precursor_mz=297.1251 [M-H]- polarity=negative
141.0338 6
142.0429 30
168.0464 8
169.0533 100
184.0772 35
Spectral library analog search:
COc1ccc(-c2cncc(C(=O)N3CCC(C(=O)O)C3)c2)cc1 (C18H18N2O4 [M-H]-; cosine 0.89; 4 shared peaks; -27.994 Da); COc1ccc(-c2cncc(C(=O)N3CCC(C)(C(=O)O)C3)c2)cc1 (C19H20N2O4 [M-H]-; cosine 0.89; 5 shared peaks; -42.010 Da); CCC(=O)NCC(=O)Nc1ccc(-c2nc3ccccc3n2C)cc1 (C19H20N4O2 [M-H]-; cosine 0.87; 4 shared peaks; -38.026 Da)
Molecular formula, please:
C17H18N2O3
How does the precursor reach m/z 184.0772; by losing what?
C5H7NO2
Structure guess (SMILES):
COc1ccc(-c2cncc(C(=O)NC3CCOC3)c2)cc1
Identified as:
5-(4-methoxyphenyl)-N-[(3R)-oxolan-3-yl]pyridine-3-carboxamide
MS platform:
Bruker timsTOF Pro 2
Collision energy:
40 eV
Collision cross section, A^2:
180.6
